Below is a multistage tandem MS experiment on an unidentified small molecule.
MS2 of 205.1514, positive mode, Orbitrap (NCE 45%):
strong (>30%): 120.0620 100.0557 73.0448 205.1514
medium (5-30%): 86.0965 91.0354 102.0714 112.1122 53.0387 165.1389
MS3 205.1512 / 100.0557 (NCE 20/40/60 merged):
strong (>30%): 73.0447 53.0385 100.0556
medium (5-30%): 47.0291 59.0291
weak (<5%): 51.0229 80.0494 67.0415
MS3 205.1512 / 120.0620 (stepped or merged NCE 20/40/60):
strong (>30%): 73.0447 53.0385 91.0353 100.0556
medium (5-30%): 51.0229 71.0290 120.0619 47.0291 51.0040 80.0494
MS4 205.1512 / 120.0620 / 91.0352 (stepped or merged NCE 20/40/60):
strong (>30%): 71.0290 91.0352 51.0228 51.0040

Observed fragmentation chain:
C10H19F2N2+, minus C5H12FN gives C5H7FN+
C10H19F2N2+, minus C5H11N gives C5H8F2N+, minus CH3N gives C4H5F2+
Which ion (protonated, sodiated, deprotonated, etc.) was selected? [M+H]+. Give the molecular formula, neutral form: C10H18F2N2. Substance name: 3',3'-Difluoro-1,4'-bipiperidine. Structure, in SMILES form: FC1(F)CNCCC1N1CCCCC1.
